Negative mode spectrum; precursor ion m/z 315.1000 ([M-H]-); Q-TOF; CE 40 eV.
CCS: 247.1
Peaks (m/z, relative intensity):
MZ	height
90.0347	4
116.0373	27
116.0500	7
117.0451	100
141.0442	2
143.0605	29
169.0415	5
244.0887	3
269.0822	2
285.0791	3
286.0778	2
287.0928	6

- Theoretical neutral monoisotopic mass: 316.1073
- Precursor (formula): C17H11N6O-
- Determine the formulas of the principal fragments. 169.0415 C10H5N2O-, 143.0605 C9H7N2-, 90.0347 C6H4N-
- Label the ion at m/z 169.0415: C10H5N2O-
- Formula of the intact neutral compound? C17H12N6O
- Ring/double-bond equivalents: 15
- Predicted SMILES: O=C(Nc1cnc2ccccc2c1)c1cccc(-n2cnnn2)c1
